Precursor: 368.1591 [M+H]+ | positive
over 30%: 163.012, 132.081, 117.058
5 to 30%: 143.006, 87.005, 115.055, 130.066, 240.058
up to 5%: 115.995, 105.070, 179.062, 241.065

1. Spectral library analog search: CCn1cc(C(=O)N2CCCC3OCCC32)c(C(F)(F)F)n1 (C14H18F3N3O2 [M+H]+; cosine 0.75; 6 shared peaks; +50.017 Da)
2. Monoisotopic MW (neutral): 367.1508
3. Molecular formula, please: C18H20F3N3O2
4. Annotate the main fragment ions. 163.012 C5H2F3N2O+, 143.006 C5HF2N2O+, 115.055 C9H7+, 105.070 C8H9+
5. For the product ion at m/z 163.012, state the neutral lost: C13H19NO
6. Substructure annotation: amide; alcohol; benzene ring; pyrazole; trifluoromethyl
7. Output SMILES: CC(C)(C)n1ncc(C(=O)N2CC(CO)c3ccccc32)c1C(F)(F)F
8. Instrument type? Bruker timsTOF Pro 2
9. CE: 60 eV
10. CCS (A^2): 178.9
